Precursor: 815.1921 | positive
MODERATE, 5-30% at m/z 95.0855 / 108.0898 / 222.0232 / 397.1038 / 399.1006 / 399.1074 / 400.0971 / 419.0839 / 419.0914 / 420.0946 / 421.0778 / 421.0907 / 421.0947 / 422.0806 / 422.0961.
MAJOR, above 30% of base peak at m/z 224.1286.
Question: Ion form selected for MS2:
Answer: [2M+Na]+
Question: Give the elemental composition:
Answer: C19H22Cl2N2O3
Question: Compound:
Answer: 1-(3,5-dichlorophenyl)-4-[3-(oxan-4-yl)azetidine-1-carbonyl]pyrrolidin-2-one
Question: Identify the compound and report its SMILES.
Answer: O=C(C1CC(=O)N(c2cc(Cl)cc(Cl)c2)C1)N1CC(C2CCOCC2)C1
Question: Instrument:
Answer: Bruker timsTOF Pro 2
Question: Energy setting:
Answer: 60 eV
Question: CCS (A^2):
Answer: 282.1
